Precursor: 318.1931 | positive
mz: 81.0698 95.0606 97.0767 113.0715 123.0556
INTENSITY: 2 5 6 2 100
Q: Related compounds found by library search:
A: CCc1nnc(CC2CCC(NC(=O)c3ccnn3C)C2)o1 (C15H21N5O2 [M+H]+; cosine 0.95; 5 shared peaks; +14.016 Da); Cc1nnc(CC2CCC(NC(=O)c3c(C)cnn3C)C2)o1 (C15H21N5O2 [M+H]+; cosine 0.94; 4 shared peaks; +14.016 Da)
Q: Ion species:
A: [M+H]+
Q: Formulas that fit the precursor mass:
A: C16H23N5O2 (+2.0 ppm), C15H27NO6 (+6.3 ppm), C13H27N5O2S (-8.6 ppm); 15 CHNOPSFCl formulas within 10 ppm
Q: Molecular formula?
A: C16H23N5O2
Q: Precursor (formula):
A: C16H24N5O2+
Q: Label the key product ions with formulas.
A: 123.0556 C6H7N2O+, 97.0767 C5H9N2+, 95.0606 C5H7N2+
Q: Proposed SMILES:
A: CCc1nnc(CC2CCC(NC(=O)c3c(C)cnn3C)C2)o1
Q: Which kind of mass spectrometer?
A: Bruker timsTOF Pro 2
Q: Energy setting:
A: 60 eV
Q: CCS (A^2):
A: 177.8
